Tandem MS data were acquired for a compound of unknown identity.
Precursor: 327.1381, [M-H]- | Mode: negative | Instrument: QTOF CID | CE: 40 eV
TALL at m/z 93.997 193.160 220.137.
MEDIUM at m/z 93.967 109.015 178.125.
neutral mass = 328.1457
precursor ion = C15H23N2O4S-
formula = C15H24N2O4S
rdbe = 5
groups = amide; sulfonamide; furan
smiles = CC1CCCC(C)N(C(=O)c2ccc(CNS(C)(=O)=O)o2)C1
